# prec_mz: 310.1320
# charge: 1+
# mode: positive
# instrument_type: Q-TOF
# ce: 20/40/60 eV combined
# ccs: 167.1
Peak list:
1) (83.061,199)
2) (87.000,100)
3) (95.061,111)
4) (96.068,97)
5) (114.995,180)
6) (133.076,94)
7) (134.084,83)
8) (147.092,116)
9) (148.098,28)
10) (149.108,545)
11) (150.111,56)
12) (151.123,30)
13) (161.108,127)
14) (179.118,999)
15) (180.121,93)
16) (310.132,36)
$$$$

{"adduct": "[M+H]+", "neutral_mass": "309.1244", "precursor_ion": "C15H21ClN3O2+", "fragments": "179.118 C10H15N2O+; 161.108 C10H13N2+; 149.108 C9H13N2+; 147.092 C9H11N2+; 114.995 C5H4ClO+; 95.061 C5H7N2+; 87.000 C4H4Cl+; 83.061 C4H7N2+", "formula": "C15H20ClN3O2", "rdbe": "7", "groups": "secondary amine, furan, imidazole, aryl chloride", "smiles": "Cn1ccnc1C(NCc1ccc(Cl)o1)C1CCOCC1"}
